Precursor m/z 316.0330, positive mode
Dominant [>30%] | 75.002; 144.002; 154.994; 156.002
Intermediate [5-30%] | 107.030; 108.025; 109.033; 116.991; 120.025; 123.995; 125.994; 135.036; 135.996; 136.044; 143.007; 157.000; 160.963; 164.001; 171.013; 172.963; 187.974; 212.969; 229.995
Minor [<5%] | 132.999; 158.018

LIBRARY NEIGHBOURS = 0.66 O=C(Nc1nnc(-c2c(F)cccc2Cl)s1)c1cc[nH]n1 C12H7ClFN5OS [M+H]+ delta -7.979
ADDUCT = [M+H]+
CANDIDATE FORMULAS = C11H10ClN3O6 (-0.3 ppm), C9H14FNO6S2 (+3.4 ppm), C12H11ClFN3O2S (+4.0 ppm), C8H9F4N5S2 (+6.9 ppm); 77 CHNOPSFCl formulas within 10 ppm
FORMULA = C12H11ClFN3O2S
FRAGMENTS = 229.995 C8H6ClFN3S+, 212.969 C8H3ClFN2S+
GROUPS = amide; methoxy; benzene ring; aryl fluoride; aryl chloride
SMILES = COCCC(=O)Nc1nnc(-c2c(F)cccc2Cl)s1
NAME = N-[5-(2-chloro-6-fluorophenyl)-1,3,4-thiadiazol-2-yl]-3-methoxypropanamide
INSTRUMENT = Bruker timsTOF Pro 2
COLLISION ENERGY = 60 eV
